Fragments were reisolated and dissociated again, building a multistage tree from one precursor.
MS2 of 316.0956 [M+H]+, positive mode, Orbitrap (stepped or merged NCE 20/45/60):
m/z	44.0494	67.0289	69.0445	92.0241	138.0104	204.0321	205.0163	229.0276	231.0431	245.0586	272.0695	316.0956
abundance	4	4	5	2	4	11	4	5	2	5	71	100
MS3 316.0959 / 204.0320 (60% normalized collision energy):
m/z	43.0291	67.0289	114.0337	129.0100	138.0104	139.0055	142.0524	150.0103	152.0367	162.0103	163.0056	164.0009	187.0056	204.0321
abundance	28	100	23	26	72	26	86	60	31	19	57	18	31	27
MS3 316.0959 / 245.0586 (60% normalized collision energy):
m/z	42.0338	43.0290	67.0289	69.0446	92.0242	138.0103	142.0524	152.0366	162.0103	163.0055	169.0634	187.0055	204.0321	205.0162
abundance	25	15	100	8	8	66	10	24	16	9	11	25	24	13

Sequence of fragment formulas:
C15H15ClN5O+, minus C5H8N2O gives C10H7ClN3+
C15H15ClN5O+, minus C3H5NO gives C12H10ClN4+
Q: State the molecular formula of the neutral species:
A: C15H14ClN5O
Q: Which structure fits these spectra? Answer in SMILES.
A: N#Cc1c(N)nc(N2CCOCC2)nc1-c1ccc(Cl)cc1
